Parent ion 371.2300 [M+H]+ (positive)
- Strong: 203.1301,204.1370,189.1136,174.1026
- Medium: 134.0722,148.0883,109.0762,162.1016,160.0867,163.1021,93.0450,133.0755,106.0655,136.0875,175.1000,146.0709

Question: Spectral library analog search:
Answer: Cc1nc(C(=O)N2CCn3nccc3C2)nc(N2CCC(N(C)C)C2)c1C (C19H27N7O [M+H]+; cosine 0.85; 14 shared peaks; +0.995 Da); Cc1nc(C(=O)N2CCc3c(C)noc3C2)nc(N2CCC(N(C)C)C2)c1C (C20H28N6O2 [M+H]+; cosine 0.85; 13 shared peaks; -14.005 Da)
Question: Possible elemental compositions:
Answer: C18H26N8O (-0.6 ppm), C15H32F2N4O2S (+3.6 ppm), C10H27FN10O4 (+7.1 ppm); 41 CHNOPSFCl formulas within 10 ppm
Question: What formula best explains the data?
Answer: C18H26N8O
Question: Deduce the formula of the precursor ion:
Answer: C18H27N8O+
Question: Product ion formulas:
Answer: 203.1301 C11H15N4+; 189.1136 C10H13N4+; 174.1026 C10H12N3+
Question: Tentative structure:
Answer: Cc1nc(C(=O)N2CCn3cnnc3C2)nc(N2CCC(N(C)C)C2)c1C
Question: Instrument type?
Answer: Bruker timsTOF Pro 2
Question: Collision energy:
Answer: 60 eV
Question: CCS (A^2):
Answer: 185.3
